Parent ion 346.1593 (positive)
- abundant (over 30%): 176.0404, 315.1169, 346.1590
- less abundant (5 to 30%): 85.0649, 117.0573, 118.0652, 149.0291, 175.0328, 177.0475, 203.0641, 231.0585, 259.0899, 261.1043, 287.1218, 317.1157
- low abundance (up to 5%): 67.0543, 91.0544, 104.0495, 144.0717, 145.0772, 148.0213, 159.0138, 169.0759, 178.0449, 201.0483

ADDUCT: [M+H]+
NEUTRAL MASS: 345.1511
FORMULA: C18H23N3O2S
SMILES: n1(CC2CCCO2)c(-c2ccccc2)cnc1SC(C)C(=O)NC
INSTRUMENT: Bruker timsTOF Pro 2
COLLISION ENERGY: 20/40/60 eV combined
CCS: 181.7
